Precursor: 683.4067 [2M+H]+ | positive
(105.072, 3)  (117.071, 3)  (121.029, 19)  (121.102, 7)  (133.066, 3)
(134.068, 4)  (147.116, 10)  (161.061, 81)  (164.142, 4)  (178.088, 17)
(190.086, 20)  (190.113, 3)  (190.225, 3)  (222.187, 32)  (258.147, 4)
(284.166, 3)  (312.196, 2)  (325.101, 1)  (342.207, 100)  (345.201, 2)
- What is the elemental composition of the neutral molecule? C21H27NO3
- Parent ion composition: C42H55N2O6+
- Note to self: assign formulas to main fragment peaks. 342.207 C21H28NO3+, 190.086 C11H12NO2+, 178.088 C10H12NO2+, 161.061 C10H9O2+, 121.029 C7H5O2+
- Please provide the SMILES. O=C(c1ccccc1OC1CC1)N1CC2(CCC2)C1C1CCOCC1
- Instrument: Bruker timsTOF Pro 2
- Collision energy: 40 eV
- Collision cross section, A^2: 254.9
